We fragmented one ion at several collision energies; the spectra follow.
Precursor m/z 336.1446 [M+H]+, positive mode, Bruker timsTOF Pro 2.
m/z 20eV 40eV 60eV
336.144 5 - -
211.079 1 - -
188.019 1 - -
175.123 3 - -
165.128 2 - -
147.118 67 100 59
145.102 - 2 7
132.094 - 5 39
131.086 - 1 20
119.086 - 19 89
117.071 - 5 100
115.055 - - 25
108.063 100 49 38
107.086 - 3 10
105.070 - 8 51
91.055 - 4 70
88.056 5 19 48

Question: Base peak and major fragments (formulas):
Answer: 108.063 C4H8F2N+, 91.055 C4H8FO+, 88.056 C4H7FN+
Question: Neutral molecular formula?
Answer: C15H23F2NO3S
Question: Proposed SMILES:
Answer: Cc1c(C)c(C)c(S(=O)(=O)N(CCO)CC(F)F)c(C)c1C
